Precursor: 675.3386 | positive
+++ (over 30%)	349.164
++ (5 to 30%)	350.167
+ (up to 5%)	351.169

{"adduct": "[2M+Na]+", "neutral_mass": "326.1743", "formula": "C18H22N4O2", "rdbe": "10", "instrument": "Bruker timsTOF Pro 2", "collision_energy": "20/40/60 eV combined", "ccs": "250.6"}
